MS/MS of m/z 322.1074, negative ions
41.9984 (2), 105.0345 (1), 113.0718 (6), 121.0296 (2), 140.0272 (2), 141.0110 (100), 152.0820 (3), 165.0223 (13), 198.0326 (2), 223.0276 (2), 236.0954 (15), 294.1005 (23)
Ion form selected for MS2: [M-H]-
State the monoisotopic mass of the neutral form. 323.1149
So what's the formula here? C14H18ClN5O2
Precursor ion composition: C14H17ClN5O2-
For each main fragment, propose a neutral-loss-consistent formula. 141.0110 C7H6ClO-
Name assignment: N-(2-butyl-2H-tetrazol-5-yl)-2-(4-chloro-2-methylphenoxy)acetamide
Molecular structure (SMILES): CCCCn1nnc(NC(=O)COc2ccc(Cl)cc2C)n1
Instrument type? Orbitrap ID-X, MSn scans merged into one pseudo-MS2
Which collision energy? NCE 15/20/40/60 merged
